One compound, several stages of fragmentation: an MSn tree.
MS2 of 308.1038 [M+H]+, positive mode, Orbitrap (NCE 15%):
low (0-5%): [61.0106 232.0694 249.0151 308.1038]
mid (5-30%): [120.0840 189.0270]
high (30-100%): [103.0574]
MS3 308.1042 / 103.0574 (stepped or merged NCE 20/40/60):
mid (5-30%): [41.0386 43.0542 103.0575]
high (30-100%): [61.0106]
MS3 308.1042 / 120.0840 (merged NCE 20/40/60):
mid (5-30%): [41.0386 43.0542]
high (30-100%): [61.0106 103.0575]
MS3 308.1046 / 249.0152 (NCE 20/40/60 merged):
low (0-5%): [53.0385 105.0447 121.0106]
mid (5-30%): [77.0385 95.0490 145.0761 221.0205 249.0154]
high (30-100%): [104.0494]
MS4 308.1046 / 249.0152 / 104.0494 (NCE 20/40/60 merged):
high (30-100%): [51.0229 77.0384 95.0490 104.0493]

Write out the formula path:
C12H17F3N3OS+, minus C7H6F3N3O gives C5H11S+
C12H17F3N3OS+, minus C7H3F3N2O gives C5H14NS+
What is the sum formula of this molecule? C12H16F3N3OS. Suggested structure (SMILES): CC(C)SCCNC(=O)Nc1cc(C(F)(F)F)ccn1.
